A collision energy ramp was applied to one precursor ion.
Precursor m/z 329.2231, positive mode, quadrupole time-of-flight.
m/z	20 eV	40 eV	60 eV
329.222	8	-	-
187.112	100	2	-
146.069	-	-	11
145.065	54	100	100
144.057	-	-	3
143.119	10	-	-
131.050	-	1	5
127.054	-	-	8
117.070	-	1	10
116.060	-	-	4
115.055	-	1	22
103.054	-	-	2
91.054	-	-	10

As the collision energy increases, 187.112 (C13H15O+) gives way to 145.065 (C10H9O+) as the dominant ion.
{"adduct": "[M+H]+", "fragments": "187.112 C13H15O+, 145.065 C10H9O+, 143.119 C7H15N2O+, 117.070 C9H9+, 115.055 C9H7+, 91.054 C7H7+", "formula": "C20H28N2O2", "name": "N-{1-[(2-butyl-1-benzofuran-3-yl)methyl]piperidin-4-yl}acetamide", "smiles": "c1ccc2oc(CCCC)c(CN3CCC(NC(C)=O)CC3)c2c1"}
